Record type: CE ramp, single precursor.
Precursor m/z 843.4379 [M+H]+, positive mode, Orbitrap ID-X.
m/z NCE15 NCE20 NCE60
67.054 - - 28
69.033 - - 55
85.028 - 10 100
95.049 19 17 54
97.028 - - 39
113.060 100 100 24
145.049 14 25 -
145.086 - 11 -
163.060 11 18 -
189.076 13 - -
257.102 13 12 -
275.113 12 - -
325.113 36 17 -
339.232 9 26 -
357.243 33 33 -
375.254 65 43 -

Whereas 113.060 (C6H9O2+) is the most intense fragment under gentle conditions, 85.028 (C4H5O2+) prevails under harsh ones.
Give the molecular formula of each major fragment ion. 375.254 C23H35O4+; 357.243 C23H33O3+; 339.232 C23H31O2+; 325.113 C12H21O10+; 275.113 C12H19O7+; 257.102 C12H17O6+; 189.076 C8H13O5+; 163.060 C6H11O5+. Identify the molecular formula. C42H66O17. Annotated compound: Echujin. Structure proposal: C(O)C1OC(OCC2OC(OC3C(C)OC(OC4CCC5(C)C(CCC6C5CCC5(C)C(C7=CC(=O)OC7)CCC65O)C4)CC3OC)C(O)C(O)C2O)C(O)C(O)C1O.
